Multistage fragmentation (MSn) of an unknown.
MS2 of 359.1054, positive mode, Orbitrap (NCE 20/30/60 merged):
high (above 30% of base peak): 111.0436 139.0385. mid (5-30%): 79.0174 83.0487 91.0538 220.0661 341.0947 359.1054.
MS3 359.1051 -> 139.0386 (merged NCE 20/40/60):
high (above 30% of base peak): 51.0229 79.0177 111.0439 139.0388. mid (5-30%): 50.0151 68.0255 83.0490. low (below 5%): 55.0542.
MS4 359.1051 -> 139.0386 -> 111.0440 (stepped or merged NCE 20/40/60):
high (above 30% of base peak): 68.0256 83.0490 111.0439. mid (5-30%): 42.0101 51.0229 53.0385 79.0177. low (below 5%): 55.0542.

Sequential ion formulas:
C18H19N2O4S+ -(C11H12N2OS)-> C7H7O3+ -(CO)-> C6H7O2+
adduct: [M+H]+
formula: C18H18N2O4S
smiles: COC(=O)c1ccc(CSc2ncc(CO)n2Cc2ccccc2)o1
